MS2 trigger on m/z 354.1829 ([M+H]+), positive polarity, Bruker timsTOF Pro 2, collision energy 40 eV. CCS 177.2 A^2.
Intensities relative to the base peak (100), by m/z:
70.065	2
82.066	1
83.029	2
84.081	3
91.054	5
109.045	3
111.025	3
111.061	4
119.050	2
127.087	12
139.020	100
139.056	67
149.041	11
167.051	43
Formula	C17H24FN3O4
Smiles	CCOc1c(F)cccc1C(=O)N1CCOC(CN(C)CC(N)=O)C1
